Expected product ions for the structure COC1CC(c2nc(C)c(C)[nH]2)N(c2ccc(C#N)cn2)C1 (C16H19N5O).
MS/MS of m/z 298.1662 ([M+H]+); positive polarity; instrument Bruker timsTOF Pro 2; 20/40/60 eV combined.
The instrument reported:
97.077|10%, 103.029|19%, 144.056|27%, 147.092|100%, 170.072|22%, 176.082|13%, 202.098|19%, 298.167|16%
